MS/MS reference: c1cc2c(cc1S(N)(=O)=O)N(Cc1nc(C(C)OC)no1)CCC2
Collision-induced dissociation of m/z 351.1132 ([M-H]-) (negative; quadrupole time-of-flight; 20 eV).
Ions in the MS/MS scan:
1) 79.981 [3.4] (H2NO2S-)
2) 211.054 [16.6] (C9H11N2O2S-)
3) 223.055 [100.0] (C10H11N2O2S-)
4) 250.063 [5.8]
5) 266.059 [4.4]
6) 319.087 [2.6] (C14H15N4O3S-)
7) 351.113 [58.5] (C15H19N4O4S-)
CCS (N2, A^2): 184.9
